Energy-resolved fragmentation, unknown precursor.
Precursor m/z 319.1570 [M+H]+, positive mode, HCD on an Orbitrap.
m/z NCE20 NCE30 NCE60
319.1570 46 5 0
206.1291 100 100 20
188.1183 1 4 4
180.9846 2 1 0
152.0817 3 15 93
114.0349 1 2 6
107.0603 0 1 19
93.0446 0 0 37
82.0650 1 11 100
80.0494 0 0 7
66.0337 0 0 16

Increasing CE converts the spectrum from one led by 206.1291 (C11H16N3O+) to one led by 82.0650 (C5H8N+).
- Assign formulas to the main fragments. 206.1291 C11H16N3O+, 152.0817 C7H10N3O+, 107.0603 C6H7N2+, 93.0446 C5H5N2+, 82.0650 C5H8N+, 66.0337 C4H4N+
- Formula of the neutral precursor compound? C16H19FN4O2
- Resolved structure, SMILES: Cc1cc(N2CCC(Oc3ncccc3F)CC2)nc(CO)n1
- Title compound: (4-{4-[(3-fluoropyridin-2-yl)oxy]piperidin-1-yl}-6-methylpyrimidin-2-yl)methanol
